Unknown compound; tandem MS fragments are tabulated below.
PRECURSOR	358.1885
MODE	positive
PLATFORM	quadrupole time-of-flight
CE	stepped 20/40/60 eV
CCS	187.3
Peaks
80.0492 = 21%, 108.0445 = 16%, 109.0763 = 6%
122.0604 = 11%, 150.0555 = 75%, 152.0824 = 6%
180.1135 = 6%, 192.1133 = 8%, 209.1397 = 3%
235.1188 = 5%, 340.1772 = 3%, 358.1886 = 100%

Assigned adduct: [M+H]+. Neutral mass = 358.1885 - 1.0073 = 357.1812 Da.
A 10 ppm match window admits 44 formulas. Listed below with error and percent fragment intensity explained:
C15H24FN5O4 0.0 ppm, 100%
C16H28N3O4P -1.5 ppm, 100%
C17H28ClN3O3 -1.9 ppm, 100%
C18H23N5O3 +3.2 ppm, 100%
C13H24ClN9O +5.6 ppm, 100%
Candidate C18H23N5O3 preferred (+3.2 ppm, RDBE 10); candidates such as C15H24FN5O4 achieve the same coverage only with more heteroatom kinds.
So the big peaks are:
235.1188 C11H15N4O2+, loss of C7H9NO
192.1133 C10H14N3O+, loss of C8H10N2O2
180.1135 C9H14N3O+, loss of C9H10N2O2
152.0824 C7H10N3O+, loss of C11H14N2O2
150.0555 C8H8NO2+, loss of C10H16N4O
122.0604 C7H8NO+, loss of C11H16N4O2
109.0763 C6H9N2+, loss of C12H15N3O3
108.0445 C6H6NO+, loss of C12H18N4O2
80.0492 C5H6N+, loss of C13H18N4O3
Assign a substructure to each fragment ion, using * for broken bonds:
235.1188 *C(=O)N1CCC(c2cc(O)nc(N(C)C)n2)C1
192.1133 *CCC(C*)c1cc(O)nc(N(C)C)n1
152.0824 *C(*)c1cc(O)nc(N(C)C)n1
150.0555 *C(=O)c1nc(C2CC2)oc1C
Identification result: 6-[1-(2-cyclopropyl-5-methyl-1,3-oxazole-4-carbonyl)pyrrolidin-3-yl]-2-(dimethylamino)pyrimidin-4-ol (C18H23N5O3) with SMILES c1(C2CCN(C(=O)c3nc(C4CC4)oc3C)C2)cc(O)nc(N(C)C)n1.
